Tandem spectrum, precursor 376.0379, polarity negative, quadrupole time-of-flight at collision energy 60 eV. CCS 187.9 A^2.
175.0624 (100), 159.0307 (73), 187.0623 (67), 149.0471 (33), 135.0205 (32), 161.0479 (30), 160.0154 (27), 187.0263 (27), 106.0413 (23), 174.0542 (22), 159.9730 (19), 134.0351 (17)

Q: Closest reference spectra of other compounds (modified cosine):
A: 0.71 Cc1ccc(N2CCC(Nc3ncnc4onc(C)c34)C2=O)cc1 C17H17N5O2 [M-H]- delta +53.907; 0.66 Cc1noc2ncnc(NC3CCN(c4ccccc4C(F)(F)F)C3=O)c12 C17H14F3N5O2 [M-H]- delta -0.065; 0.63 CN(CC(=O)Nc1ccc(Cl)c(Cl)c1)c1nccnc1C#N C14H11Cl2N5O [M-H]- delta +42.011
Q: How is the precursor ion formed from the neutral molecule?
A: [M-H]-
Q: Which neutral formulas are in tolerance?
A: C13H13ClF5NO4 (-0.4 ppm), C16H13Cl2N5O2 (+1.4 ppm), C11H12FN5O7S (+2.7 ppm), C18H13ClFNO5 (-3.9 ppm); 168 CHNOPSFCl formulas within 10 ppm
Q: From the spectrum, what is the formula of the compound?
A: C16H13Cl2N5O2
Q: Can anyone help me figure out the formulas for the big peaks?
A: 187.0623 C9H7N4O-; 175.0624 C8H7N4O-; 159.0307 C7H3N4O-
Q: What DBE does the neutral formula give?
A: 12
Q: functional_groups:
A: lactam, benzene ring, pyrimidine, aryl chloride
Q: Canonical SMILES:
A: c12c(C)noc1ncnc2NC1CCN(c2ccc(Cl)c(Cl)c2)C1=O
Q: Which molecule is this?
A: 1-(3,4-dichlorophenyl)-3-({3-methyl-[1,2]oxazolo[5,4-d]pyrimidin-4-yl}amino)pyrrolidin-2-one
